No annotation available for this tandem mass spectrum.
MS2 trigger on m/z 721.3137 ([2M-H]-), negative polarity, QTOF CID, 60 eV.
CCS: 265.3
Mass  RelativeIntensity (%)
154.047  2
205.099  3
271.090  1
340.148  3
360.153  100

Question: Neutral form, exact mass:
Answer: 361.1602
Question: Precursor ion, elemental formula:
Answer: C38H41F4N6O4-
Question: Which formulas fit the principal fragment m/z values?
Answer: 360.153 C19H20F2N3O2-
Question: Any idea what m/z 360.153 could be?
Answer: C19H20F2N3O2-
Question: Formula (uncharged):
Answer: C19H21F2N3O2
Question: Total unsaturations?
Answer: 10
Question: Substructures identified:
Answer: amide, aniline nitrogen, benzene ring, pyridine, piperazine, aryl fluoride
Question: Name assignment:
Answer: 4-[4-(2,5-difluorophenyl)piperazine-1-carbonyl]-6-(propan-2-yl)pyridin-2-ol
Question: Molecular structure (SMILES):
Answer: CC(C)c1cc(C(=O)N2CCN(c3cc(F)ccc3F)CC2)cc(O)n1
